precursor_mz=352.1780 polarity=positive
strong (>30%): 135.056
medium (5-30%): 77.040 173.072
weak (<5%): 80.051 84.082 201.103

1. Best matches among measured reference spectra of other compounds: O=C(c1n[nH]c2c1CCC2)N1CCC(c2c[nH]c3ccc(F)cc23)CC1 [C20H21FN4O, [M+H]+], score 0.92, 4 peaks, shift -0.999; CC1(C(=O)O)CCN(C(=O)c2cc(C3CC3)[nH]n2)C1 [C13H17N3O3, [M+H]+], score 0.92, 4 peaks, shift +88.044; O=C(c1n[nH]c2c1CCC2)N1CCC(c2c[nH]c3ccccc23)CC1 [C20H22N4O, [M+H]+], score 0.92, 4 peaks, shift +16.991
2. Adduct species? [M+H]+
3. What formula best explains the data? C19H21N5O2
4. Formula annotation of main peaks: 173.072 C10H9N2O+; 135.056 C7H7N2O+; 84.082 C5H10N+; 77.040 C6H5+
5. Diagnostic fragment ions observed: 84.082 = tetrahydropyridinium (piperidine type); 77.040 = phenyl
6. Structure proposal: O=c1[nH]c2ccccc2n1C1CCN(C(=O)c2n[nH]c3c2CCC3)CC1
7. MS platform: Bruker timsTOF Pro 2
8. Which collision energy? 60 eV
9. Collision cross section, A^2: 185.4
